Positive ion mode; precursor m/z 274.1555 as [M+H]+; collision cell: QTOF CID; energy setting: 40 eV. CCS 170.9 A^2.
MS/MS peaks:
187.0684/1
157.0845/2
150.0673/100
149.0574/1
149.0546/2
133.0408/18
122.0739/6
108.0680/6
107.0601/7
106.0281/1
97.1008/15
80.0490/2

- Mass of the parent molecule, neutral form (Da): 273.1477
- Which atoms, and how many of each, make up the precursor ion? C15H20N3O2+
- Which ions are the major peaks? 150.0673 C7H8N3O+, 133.0408 C7H5N2O+, 107.0601 C6H7N2+, 97.1008 C7H13+
- Peak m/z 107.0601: C6H7N2+
- Name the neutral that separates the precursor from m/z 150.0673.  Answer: C8H12O
- Which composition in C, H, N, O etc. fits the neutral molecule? C15H19N3O2
- Calc. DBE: 8
- State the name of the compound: N-(2-oxo-2,3-dihydro-1H-1,3-benzodiazol-5-yl)cycloheptanecarboxamide
- What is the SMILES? O=C(Nc1ccc2[nH]c(=O)[nH]c2c1)C1CCCCCC1
